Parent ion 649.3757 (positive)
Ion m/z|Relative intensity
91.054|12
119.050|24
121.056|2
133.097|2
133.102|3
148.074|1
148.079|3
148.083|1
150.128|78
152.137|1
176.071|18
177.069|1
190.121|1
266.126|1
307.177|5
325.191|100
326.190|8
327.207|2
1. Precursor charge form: [2M+H]+
2. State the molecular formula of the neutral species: C20H24N2O2
3. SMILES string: Cc1cccc(C(=O)NCC(=O)NC(C)CCc2ccccc2)c1
4. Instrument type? Bruker timsTOF Pro 2
5. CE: 20/40/60 eV combined
6. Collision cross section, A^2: 253.7
